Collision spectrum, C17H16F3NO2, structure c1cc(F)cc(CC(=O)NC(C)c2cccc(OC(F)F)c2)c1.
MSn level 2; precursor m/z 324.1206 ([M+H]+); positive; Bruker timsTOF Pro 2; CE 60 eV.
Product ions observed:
|m/e|intensity|
|---:|---:|
|77.039|587|
|91.055|243|
|93.070|239|
|103.055|695|
|107.030|136|
|109.045|1000|
|121.065|811|
Collision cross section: 171.8
